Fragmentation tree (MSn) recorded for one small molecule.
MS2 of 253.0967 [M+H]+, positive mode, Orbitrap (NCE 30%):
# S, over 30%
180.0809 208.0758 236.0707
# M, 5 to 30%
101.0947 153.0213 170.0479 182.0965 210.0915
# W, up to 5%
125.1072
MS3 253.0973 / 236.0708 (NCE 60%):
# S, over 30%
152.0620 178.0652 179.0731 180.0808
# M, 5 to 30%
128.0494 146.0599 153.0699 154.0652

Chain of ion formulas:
C15H13N2O2+, minus H3N gives C15H10NO2+
Formula: C15H12N2O2
Smiles: NC(=O)N1c2ccccc2CC(=O)c2ccccc21
Name: Oxcarbazepine
